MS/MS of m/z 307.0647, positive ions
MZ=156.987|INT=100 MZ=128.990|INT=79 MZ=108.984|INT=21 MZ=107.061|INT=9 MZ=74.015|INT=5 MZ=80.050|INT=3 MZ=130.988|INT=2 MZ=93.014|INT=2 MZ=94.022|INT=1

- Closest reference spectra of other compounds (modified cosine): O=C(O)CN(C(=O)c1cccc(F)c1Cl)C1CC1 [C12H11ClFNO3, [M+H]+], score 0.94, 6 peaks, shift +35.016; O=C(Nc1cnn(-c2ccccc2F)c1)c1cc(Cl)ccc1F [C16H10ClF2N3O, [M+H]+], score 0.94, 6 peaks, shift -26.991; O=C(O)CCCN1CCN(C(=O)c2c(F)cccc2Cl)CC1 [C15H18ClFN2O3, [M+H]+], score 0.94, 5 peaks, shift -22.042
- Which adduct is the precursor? [M+H]+
- Elemental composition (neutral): C15H12ClFN2O2
- Proposed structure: CC(=O)Nc1ccc(NC(=O)c2c(F)cccc2Cl)cc1
- Instrument: Bruker timsTOF Pro 2
- CE: 60 eV
- CCS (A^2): 171.1
